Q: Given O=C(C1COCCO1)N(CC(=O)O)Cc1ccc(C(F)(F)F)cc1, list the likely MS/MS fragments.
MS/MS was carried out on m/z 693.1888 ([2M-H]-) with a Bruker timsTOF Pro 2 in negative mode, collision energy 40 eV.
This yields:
159.043 <23>(C8H6F3-) 230.079 <3> 240.064 <5>(C12H9F3NO-) 258.074 <4> 284.090 <2>(C14H13F3NO2-) 302.101 <4>(C14H15F3NO3-) 346.091 <100>(C15H15F3NO5-)
CCS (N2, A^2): 272.4
